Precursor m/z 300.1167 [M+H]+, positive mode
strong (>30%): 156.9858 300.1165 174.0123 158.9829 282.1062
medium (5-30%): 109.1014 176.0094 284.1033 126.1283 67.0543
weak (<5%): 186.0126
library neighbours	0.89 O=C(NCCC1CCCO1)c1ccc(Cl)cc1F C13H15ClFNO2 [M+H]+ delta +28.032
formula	C15H19ClFNO2
smiles	O=C(NC(CO)CC1CCCC1)c1c(F)cccc1Cl
name	2-chloro-N-(1-cyclopentyl-3-hydroxypropan-2-yl)-6-fluorobenzamide
instrument	Bruker timsTOF Pro 2
collision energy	20 eV
ccs	167.3
